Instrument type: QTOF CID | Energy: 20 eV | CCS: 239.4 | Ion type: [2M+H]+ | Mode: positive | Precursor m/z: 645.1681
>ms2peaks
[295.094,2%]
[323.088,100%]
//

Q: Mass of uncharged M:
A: 322.0810
Q: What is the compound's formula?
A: C15H18N2O2S2
Q: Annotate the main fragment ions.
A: 323.088 C15H19N2O2S2+
Q: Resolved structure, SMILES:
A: C1(N2CCN(C(=O)C3SCCc4sccc43)CC2=O)CC1
